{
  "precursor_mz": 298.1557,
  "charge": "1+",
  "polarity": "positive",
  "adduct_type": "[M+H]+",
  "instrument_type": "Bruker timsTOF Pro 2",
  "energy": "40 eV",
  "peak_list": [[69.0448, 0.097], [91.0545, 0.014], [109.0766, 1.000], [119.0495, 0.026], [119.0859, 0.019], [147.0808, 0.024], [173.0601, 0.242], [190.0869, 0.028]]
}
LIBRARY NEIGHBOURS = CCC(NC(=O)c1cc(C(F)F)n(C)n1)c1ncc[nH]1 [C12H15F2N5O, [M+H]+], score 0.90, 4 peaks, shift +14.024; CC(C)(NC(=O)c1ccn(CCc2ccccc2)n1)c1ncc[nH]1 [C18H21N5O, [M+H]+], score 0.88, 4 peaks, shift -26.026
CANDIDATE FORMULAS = C14H20FN3O3 (-1.5 ppm), C17H19N3O2 (+2.3 ppm), C10H16FN9O (+7.5 ppm), C10H24FN5S2 (+9.1 ppm); 22 CHNOPSFCl formulas within 10 ppm
FORMULA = C17H19N3O2
FRAGMENTS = 173.0601 C11H9O2+, 109.0766 C6H9N2+, 69.0448 C3H5N2+
RDBE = 10
SMILES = CCc1ccc2occ(C(=O)NC(C)(C)c3ncc[nH]3)c2c1
NAME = 5-ethyl-N-[2-(1H-imidazol-2-yl)propan-2-yl]-1-benzofuran-3-carboxamide
